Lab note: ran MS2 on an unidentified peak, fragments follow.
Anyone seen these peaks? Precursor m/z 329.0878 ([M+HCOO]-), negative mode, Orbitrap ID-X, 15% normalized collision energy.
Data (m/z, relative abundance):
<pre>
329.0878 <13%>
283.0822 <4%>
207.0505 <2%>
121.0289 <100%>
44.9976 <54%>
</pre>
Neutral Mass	284.0896
Precursor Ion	C14H17O9-
Fragments	283.0822 C13H15O7-; 121.0289 C7H5O2-; 44.9976 CHO2-
Neutral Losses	CH2O2 (formic acid from the adduct) to 283.0822
Formula	C13H16O7
Rdbe	6
Class	Organic oxygen compounds > Organooxygen compounds
Np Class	Shikimates and Phenylpropanoids > Phenolic acids (C6-C1) > Simple phenolic acids
Groups	aldehyde, alcohol, glycoside, benzene ring
Smiles	O=Cc1ccccc1OC1OC(CO)C(O)C(O)C1O
Name	Helicin
